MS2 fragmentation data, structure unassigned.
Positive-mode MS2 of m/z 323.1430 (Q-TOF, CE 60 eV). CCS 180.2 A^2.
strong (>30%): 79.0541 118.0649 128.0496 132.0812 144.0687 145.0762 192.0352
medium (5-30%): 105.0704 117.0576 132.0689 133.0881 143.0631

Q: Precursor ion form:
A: [M+H]+
Q: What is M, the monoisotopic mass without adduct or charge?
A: 322.1351
Q: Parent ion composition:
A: C16H23N2O3S+
Q: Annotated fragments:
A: 145.0762 C9H9N2+; 144.0687 C9H8N2+; 132.0812 C9H10N+; 128.0496 C9H6N+; 79.0541 C6H7+
Q: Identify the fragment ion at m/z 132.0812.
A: C9H10N+
Q: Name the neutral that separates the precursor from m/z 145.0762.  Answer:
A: C7H14O3S
Q: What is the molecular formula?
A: C16H22N2O3S
Q: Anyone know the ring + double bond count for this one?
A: 7
Q: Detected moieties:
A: aniline nitrogen; nitrile; sulfonamide; benzene ring
Q: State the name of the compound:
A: N-[4-(1-cyano-1-methylethyl)phenyl]-1-(oxan-2-yl)methanesulfonamide
Q: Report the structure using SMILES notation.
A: CC(C)(C#N)c1ccc(NS(=O)(=O)CC2CCCCO2)cc1
